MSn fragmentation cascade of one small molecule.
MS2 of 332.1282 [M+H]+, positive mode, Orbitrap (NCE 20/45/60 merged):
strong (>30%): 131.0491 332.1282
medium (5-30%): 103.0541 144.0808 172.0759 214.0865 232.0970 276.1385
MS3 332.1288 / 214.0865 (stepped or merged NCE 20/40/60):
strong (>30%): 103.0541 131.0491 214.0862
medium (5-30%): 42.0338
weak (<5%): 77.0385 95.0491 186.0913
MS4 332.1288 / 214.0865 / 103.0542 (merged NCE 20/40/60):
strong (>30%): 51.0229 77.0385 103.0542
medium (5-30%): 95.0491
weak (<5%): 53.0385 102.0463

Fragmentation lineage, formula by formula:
C21H18NO3+, minus C8H6O gives C13H12NO2+, minus C5H5NO2 gives C8H7+
FORMULA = C21H17NO3
SMILES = c1cccc(-c2c(O)c3c([nH]c2=O)CC(c2ccccc2)CC3=O)c1
